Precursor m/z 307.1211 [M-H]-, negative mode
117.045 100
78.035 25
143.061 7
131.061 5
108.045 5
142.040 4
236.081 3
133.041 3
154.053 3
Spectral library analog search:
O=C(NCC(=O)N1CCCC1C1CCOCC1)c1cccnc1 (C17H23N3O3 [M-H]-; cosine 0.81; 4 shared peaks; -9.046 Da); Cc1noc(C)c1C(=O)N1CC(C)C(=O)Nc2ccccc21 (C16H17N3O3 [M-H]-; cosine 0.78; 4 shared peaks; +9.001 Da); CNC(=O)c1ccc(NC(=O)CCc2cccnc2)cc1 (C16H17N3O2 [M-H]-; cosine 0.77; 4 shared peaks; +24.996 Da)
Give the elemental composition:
C17H16N4O2
Ion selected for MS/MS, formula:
C17H15N4O2-
For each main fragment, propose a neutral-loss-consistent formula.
143.061 C9H7N2-; 117.045 C7H5N2-; 78.035 C5H4N-
Double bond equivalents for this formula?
12
Identify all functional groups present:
amide, nitrile, pyridine
Structure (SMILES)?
Cc1nc(C(=O)NC2CCOC2c2cccnc2)ccc1C#N
Which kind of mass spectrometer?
Bruker timsTOF Pro 2
CE:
40 eV
CCS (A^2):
177.8
